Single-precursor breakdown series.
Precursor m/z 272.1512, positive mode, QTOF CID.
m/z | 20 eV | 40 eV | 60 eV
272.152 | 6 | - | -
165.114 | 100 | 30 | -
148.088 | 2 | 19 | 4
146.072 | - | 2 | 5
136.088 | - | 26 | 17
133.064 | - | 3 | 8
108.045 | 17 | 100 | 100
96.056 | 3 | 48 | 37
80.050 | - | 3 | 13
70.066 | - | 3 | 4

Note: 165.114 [C8H13N4+] is the top peak at low CE, replaced by 108.045 [C6H6NO+] once the energy is high.
adduct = [M+H]+
formula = C14H17N5O
smiles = Cc1[nH]ccc1C(=O)N1CCCC1c1ccc(N)nn1
